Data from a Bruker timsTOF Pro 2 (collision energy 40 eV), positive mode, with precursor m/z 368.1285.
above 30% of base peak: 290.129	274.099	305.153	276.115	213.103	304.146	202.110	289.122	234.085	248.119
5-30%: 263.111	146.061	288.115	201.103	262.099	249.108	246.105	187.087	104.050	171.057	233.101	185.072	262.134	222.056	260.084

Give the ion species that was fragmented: [M+H]+. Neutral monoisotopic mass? 367.1200. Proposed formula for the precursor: C19H19ClN5O+. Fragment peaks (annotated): 187.087 C11H11N2O+; 146.061 C9H8NO+; 104.050 C7H6N+. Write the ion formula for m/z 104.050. C7H6N+. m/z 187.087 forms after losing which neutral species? C8H8ClN3. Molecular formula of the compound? C19H18ClN5O. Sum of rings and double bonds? 13. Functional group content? amide, aniline nitrogen, benzene ring, aryl chloride. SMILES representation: c1ccc(-n2cc(C(=O)N3CCCN(C)c4ccc(Cl)cc43)nn2)cc1.
